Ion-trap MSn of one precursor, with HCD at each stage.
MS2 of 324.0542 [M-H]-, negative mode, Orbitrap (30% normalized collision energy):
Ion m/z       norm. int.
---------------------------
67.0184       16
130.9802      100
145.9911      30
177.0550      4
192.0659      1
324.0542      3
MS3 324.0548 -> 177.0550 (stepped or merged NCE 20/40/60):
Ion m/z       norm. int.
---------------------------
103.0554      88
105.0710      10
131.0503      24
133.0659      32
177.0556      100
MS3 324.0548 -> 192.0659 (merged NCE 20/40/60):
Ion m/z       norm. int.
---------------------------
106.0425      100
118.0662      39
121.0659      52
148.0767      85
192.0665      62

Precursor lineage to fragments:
C14H14NO6S- -(C4H5NO3S)-> C10H9O3-
C14H14NO6S- -(C4H4O3S)-> C10H10NO3-
FORMULA: C14H15NO6S
SMILES: c1ccc(CC(NS(=O)(=O)c2ccoc2)C(=O)O)cc1OC
